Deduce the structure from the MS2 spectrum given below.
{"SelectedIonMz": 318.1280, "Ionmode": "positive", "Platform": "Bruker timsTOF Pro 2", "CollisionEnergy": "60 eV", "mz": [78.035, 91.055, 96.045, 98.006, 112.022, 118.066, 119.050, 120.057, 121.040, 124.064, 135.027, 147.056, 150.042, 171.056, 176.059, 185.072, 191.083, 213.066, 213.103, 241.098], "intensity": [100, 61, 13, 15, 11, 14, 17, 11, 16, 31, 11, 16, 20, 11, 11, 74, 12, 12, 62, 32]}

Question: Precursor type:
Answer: [M+H]+
Question: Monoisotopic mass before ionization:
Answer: 317.1198
Question: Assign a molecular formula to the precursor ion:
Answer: C16H20N3O2S+
Question: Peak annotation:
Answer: 150.042 C7H6N2O2+; 147.056 C8H7N2O+; 124.064 C6H8N2O+; 121.040 C6H5N2O+; 112.022 C5H6NS+; 98.006 C4H4NS+; 96.045 C5H6NO+; 78.035 C5H4N+
Question: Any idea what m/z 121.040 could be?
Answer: C6H5N2O+
Question: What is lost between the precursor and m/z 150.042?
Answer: C9H14NS
Question: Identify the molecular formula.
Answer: C16H19N3O2S
Question: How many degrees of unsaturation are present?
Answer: 9
Question: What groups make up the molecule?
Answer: amide; methoxy; pyridine; thiazole
Question: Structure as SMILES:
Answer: O(C)c1cccnc1N(C)C(=O)c1scnc1C1CCCC1
